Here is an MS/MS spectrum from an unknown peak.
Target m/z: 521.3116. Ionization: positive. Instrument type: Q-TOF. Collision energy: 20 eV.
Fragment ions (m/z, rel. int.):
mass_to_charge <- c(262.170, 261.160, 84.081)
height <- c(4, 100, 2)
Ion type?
[2M+H]+
Suggest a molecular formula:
C15H20N2O2
Molecular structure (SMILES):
O=C(C1CCCCN1)N1CCc2c(O)cccc2C1
